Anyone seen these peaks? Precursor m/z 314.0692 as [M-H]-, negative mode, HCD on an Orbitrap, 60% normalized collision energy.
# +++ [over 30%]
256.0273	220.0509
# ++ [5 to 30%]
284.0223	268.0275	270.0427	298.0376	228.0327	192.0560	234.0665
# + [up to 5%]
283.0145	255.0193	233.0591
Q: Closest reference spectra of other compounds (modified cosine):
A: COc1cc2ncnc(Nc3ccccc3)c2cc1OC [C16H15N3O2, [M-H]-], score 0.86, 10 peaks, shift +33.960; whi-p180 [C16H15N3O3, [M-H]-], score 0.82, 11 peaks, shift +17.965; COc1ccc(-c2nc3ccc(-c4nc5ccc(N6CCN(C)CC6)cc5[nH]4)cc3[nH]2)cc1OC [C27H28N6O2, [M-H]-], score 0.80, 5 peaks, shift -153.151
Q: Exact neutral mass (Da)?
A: 315.0775
Q: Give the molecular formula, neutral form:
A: C16H14ClN3O2
Q: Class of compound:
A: Organoheterocyclic compounds > Diazanaphthalenes > Benzodiazines
Q: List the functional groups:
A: methoxy; aniline nitrogen; benzene ring; pyrimidine; aryl chloride
Q: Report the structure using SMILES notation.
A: COc1cc2ncnc(Nc3cccc(Cl)c3)c2cc1OC
Q: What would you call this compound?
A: Tyrphostin
